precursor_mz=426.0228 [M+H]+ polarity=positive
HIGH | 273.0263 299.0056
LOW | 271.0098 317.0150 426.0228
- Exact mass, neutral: 425.0172
- Which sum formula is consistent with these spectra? C19H12ClN5OS2
- Key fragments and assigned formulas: 299.0056 C13H7N4OS2+; 273.0263 C12H9N4S2+
- Groups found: amide; nitrile; benzene ring; pyridine; thiophene; aryl chloride
- 2D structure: s1cccc1-c1c(C#N)c(N)nc2sc(C(=O)Nc3ccc(Cl)cc3)c(N)c12
- Instrument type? Orbitrap ID-X
- Energy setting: NCE 30
